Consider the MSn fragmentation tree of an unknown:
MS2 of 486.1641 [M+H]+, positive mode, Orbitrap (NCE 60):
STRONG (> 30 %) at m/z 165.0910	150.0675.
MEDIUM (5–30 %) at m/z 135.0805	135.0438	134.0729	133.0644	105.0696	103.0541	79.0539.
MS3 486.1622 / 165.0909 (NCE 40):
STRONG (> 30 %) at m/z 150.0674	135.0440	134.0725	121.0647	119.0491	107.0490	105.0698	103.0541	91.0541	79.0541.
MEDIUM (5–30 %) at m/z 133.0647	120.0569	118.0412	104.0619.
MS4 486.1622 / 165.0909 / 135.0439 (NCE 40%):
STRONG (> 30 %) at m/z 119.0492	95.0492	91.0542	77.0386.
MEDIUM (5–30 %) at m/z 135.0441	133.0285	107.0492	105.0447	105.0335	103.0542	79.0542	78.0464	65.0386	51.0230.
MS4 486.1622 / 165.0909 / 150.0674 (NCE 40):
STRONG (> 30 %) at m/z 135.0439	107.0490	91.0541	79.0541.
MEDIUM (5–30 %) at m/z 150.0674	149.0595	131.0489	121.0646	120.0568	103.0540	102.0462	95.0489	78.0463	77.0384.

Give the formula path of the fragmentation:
C25H23F3N3O4+, minus C15H10F3N3O2 gives C10H13O2+, minus C2H6 gives C8H7O2+
C25H23F3N3O4+, minus C15H10F3N3O2 gives C10H13O2+, minus CH3 gives C9H10O2+
Candidate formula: C25H22F3N3O4
Give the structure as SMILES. COc1ccc(CCn2c(=O)c3ncccc3n(Cc3cccc(C(F)(F)F)c3)c2=O)cc1OC
